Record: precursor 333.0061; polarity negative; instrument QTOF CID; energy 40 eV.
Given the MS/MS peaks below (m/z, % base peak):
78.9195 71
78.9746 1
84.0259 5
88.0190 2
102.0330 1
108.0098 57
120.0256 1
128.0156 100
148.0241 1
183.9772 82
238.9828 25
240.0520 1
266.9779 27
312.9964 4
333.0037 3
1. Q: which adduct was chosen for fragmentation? [M-H]-
2. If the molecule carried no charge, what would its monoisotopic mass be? 334.0128
3. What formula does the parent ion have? C12H12BrF2N2O2-
4. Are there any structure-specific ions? 78.9195 = bromide
5. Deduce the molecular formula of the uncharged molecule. C12H13BrF2N2O2
6. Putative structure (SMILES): Cc1cc(Br)ccc1NC(=O)CNC(=O)C(C)(F)F
